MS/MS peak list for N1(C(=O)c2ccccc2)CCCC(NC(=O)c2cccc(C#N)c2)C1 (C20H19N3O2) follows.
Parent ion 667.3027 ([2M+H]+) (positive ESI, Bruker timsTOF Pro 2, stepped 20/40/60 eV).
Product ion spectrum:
77.039=4|84.081=6|105.034=55|188.107=3|212.119=3|334.156=100
